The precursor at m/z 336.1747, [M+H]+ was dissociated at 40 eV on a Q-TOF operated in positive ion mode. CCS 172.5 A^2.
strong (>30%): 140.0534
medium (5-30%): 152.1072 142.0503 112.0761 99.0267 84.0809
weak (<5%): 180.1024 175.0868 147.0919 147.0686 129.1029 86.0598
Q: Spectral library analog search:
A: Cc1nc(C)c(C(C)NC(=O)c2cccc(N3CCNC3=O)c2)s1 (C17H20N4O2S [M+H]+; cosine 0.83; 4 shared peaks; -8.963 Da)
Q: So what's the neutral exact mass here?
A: 335.1667
Q: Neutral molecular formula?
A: C17H25N3O2S
Q: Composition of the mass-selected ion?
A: C17H26N3O2S+
Q: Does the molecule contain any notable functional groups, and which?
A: amide, piperidine, thiazole
Q: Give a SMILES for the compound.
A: Cc1nc(C)c(C(C)NC(=O)C2CCCN(C(=O)C3CC3)C2)s1
